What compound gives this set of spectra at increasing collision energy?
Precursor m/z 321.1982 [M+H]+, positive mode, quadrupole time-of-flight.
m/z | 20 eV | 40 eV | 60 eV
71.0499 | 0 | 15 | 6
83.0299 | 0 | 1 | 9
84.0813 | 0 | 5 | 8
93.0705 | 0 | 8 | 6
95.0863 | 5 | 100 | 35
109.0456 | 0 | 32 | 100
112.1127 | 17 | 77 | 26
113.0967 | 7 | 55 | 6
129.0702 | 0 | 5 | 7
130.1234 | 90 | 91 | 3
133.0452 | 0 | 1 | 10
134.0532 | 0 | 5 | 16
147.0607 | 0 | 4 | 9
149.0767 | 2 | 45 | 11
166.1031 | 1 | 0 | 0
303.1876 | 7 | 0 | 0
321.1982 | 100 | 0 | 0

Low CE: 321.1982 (C18H26FN2O2+) most intense. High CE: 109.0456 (C7H6F+) most intense.
Q: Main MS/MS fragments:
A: 149.0767 C10H10F+, 134.0532 C9H7F+, 133.0452 C9H6F+, 130.1234 C7H16NO+, 113.0967 C7H13O+, 112.1127 C7H14N+, 109.0456 C7H6F+, 95.0863 C7H11+
Q: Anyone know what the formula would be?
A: C18H25FN2O2
Q: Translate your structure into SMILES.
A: CCC1(CO)CCCN1C(=O)NC1CC(c2ccccc2F)C1
